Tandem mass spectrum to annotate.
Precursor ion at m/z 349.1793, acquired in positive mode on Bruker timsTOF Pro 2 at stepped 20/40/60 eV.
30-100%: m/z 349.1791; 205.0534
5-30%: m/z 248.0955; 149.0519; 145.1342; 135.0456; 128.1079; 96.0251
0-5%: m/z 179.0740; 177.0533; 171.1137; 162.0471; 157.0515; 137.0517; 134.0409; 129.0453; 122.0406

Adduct [M+H]+ -> M = 349.1793 - 1.0073 = 348.1720 Da
Formula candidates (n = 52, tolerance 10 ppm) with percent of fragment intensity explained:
C18H25ClN4O +1.0 ppm, 77%
C17H25N4O2P +1.5 ppm, 92%
C16H21FN6O2 +2.9 ppm, 97%
C19H20N6O +6.2 ppm, 78%
The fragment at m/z 96.0251 argues against C17H25N4O2P, since only C16H21FN6O2 gives a fit, namely C5H3FN+.
Selected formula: C16H21FN6O2 (error +2.9 ppm, RDBE 9).
Interpretation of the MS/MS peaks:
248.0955 C11H11FN5O+, loss of C5H11NO
205.0534 C9H6FN4O+, loss of C7H16N2O
179.0740 C8H8FN4+, loss of C8H14N2O2
145.1342 C7H17N2O+, loss of C9H5FN4O
128.1079 C7H14NO+, loss of C9H8FN5O
96.0251 C5H3FN+, loss of C11H19N5O2
Formula C16H21FN6O2 - structure c1(NC(=O)NCCN2CCOC(C)C2)ccn(-c2ncccc2F)n1.
Stereochemistry: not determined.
